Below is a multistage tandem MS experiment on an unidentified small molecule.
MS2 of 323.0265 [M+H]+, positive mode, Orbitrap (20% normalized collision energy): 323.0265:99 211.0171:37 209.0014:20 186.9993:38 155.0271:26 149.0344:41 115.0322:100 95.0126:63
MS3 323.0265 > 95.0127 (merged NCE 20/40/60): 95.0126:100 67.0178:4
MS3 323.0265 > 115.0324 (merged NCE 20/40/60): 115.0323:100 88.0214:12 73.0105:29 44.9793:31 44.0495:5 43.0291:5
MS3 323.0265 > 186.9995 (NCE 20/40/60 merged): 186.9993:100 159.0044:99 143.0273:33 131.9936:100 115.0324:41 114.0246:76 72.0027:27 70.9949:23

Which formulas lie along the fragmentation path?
C12H11N4O3S2+ -(C8H4N2O3S)-> C4H7N2S+
C12H11N4O3S2+ -(C6H4N2O2)-> C6H7N2OS2+
1. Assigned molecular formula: C12H10N4O3S2
2. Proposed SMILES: Cc1csc(NC(=O)CSc2nnc(-c3ccco3)o2)n1
